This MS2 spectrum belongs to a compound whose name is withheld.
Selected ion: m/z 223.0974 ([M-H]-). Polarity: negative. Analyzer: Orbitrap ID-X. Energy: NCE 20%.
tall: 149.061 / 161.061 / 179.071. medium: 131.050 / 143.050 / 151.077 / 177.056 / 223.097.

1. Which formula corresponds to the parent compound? C12H16O4
2. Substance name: Sordariol
3. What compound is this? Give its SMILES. CC(O)C(O)C=Cc1cccc(O)c1CO
4. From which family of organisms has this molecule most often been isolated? Sordariaceae
